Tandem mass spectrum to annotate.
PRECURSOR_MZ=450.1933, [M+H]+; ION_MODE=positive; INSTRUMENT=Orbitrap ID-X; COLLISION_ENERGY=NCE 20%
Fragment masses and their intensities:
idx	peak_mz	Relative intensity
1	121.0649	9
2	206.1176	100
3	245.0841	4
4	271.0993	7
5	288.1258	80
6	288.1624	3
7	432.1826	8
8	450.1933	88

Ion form [M+H]+; neutral M computed as 450.1933 - 1.0073 = 449.1860.
Mass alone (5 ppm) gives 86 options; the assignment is C24H24FN5O3, error -0.7 ppm, RDBE 15.
Fragment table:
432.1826 C24H23FN5O2+, loss of water (H2O)
288.1258 C14H15FN5O+, loss of C10H10O2
271.0993 C14H12FN4O+, loss of C10H13NO2
245.0841 C12H10FN4O+, loss of C12H15NO2
206.1176 C12H16NO2+, loss of C12H9FN4O
121.0649 C8H9O+, loss of C16H16FN5O2; methoxybenzyl
Matched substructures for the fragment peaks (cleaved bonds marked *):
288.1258 *NCCn1ncc2c(=O)n(Cc3ccccc3F)cnc21
271.0993 *CCn1ncc2c(=O)n(Cc3ccccc3F)cnc21
245.0841 *n1ncc2c(=O)n(Cc3ccccc3F)cnc21
206.1176 *CCNC(=O)CCc1ccc(OC)cc1
Answer: C24H24FN5O3, COc1ccc(CCC(=O)NCCn2ncc3c(=O)n(Cc4ccccc4F)cnc32)cc1
